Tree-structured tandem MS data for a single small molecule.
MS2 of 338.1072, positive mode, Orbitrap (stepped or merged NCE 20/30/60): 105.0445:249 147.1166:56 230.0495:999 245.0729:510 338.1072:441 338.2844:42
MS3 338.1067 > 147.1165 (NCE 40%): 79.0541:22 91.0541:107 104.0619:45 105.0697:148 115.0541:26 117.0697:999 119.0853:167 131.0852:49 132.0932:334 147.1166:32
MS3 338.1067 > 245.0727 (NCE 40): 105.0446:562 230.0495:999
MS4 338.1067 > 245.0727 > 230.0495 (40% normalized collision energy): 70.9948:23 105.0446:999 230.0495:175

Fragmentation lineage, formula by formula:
C17H16N5OS+ -(C6H5O)-> C11H11N5S+ -(CH3)-> C10H8N5S+
ADDUCT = [M+H]+
FORMULA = C17H15N5OS
SMILES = CCC(Oc1ccccc1)c1nn2c(-c3cccnc3)nnc2s1
NAME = 6-(1-phenoxypropyl)-3-(pyridin-3-yl)[1,2,4]triazolo[3,4-b][1,3,4]thiadiazole
